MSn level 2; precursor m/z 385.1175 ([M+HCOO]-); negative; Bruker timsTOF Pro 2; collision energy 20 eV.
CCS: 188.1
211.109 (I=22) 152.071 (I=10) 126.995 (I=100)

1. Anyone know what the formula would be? C16H21ClN2O4
2. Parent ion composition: C17H22ClN2O6-
3. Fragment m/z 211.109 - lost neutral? C7H7ClO3
4. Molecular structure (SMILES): NC(=O)CC1(O)CCCN(C(=O)CCOc2ccc(Cl)cc2)C1
